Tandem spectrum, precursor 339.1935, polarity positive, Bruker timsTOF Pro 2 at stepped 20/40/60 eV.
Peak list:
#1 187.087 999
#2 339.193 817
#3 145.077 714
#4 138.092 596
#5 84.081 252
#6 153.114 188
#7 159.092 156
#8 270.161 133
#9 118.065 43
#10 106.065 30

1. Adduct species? [M+H]+
2. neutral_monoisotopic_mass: 338.1855
3. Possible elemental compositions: C18H22N6O (+2.1 ppm), C20H31ClS (+8.1 ppm), C16H32Cl2N2O (-8.7 ppm); 35 CHNOPSFCl formulas within 10 ppm
4. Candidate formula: C18H22N6O
5. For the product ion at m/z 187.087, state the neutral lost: C7H12N4
6. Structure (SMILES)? n1cnn(CC2CCCN2C(=O)CCc2nc3c(C)cccc3[nH]2)c1
